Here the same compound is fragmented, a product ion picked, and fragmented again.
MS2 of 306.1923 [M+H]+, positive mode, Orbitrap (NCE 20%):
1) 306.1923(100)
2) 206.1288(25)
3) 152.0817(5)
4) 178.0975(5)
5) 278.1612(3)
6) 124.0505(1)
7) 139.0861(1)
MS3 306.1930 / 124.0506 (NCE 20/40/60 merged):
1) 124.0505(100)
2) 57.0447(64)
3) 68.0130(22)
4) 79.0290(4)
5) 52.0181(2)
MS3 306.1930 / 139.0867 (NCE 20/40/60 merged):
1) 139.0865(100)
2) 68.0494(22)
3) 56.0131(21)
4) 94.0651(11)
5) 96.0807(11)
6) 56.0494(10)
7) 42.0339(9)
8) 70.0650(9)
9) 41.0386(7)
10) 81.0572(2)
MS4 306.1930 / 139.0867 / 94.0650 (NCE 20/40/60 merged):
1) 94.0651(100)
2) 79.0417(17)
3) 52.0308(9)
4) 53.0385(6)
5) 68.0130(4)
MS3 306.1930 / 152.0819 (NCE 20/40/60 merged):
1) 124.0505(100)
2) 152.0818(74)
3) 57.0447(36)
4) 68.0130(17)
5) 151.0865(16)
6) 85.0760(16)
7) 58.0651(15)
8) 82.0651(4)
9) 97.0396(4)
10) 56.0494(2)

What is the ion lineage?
C15H24N5O2+, minus C10H18N2O gives C5H6N3O+
C15H24N5O2+, minus C8H13N3O gives C7H11N2O+, minus CH3NO gives C6H8N+
C15H24N5O2+, minus C8H14N2O gives C7H10N3O+
1. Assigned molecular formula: C15H23N5O2
2. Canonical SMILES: CCOc1cc(N2CCC(N3CCCNC3=O)CC2)ncn1
